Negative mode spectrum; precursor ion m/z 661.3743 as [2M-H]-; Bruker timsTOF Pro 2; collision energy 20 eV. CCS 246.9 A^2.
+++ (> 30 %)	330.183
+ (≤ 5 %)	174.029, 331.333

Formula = C18H25N3O3
Fragments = 330.183 C18H24N3O3-
Rdbe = 8
Smiles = n1(C2CCCC2)ccc(C(=O)N2C(C(=O)O)CC3CCCCC32)n1
Name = 1-(1-cyclopentyl-1H-pyrazole-3-carbonyl)-octahydro-1H-indole-2-carboxylic acid
